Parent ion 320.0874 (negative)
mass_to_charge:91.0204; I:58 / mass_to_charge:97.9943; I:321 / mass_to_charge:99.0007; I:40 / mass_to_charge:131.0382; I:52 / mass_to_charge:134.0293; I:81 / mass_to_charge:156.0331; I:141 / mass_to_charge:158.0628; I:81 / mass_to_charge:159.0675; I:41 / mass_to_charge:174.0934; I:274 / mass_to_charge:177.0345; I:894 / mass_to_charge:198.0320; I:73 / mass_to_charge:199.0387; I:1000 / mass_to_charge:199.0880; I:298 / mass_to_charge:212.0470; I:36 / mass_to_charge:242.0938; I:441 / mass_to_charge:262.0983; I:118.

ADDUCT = [M-H]-
NEUTRAL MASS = 321.0947
CANDIDATE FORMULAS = C15H16FN3O2S (-0.2 ppm), C13H10F3N7 (-0.9 ppm), C18H15N3OS (+3.4 ppm), C13H15F4N3S (+7.5 ppm); 61 CHNOPSFCl formulas within 10 ppm
FORMULA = C15H16FN3O2S
SMILES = CC(C)CC(=O)Nc1ccc(C(=O)Nc2nccs2)cc1F
INSTRUMENT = Bruker timsTOF Pro 2
COLLISION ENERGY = 60 eV
CCS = 180.2
